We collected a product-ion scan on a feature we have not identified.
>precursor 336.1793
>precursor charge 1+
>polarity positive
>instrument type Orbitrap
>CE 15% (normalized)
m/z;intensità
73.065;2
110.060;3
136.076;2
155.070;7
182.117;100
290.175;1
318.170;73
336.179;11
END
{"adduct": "[M+H]+", "neutral_losses": "H2O (water) to 318.170", "formula": "C18H25NO5", "groups": "carboxylic acid, amide, benzene ring", "smiles": "CCOCCOc1cccc(NC(=O)C2CCCCC2C(=O)O)c1"}
